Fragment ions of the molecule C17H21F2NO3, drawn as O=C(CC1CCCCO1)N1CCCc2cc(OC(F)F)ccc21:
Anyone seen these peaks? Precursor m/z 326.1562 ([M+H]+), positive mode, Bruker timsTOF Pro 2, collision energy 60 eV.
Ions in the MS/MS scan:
77.0384;5 81.0702;6 85.0650;37 103.0550;5 116.0495;4 122.0607;34 130.0652;35 131.0726;9 133.0530;6 140.0501;5 148.0398;42 148.0760;10 150.0721;4 158.0615;17 160.0556;5 172.0575;100 176.0730;5 198.0368;30 198.0731;8 200.0888;7
Collision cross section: 175.7
